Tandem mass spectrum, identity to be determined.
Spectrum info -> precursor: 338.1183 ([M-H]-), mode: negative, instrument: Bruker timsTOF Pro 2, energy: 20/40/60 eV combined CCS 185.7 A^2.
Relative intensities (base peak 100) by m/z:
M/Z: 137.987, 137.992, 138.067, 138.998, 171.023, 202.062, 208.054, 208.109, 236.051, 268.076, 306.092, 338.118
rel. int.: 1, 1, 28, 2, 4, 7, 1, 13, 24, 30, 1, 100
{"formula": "C15H21N3O4S", "groups": "ester, amide, methoxy, pyrrolidine, thiazole", "smiles": "O=C(Nc1nc(CC(=O)OC)cs1)C1CCCN1C(=O)C(C)C"}
